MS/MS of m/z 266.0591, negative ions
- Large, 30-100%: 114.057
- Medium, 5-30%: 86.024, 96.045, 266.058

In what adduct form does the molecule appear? [M-H]-
Calculate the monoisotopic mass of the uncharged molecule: 267.0662
Neutral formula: C13H14ClNO3
Annotated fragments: 114.057 C5H8NO2-; 96.045 C5H6NO-; 86.024 C3H4NO2-
Resolved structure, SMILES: O=C(Cc1ccccc1Cl)NC1(C(=O)O)CCC1
MS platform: Bruker timsTOF Pro 2
Which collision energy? 20/40/60 eV combined
CCS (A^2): 165.2
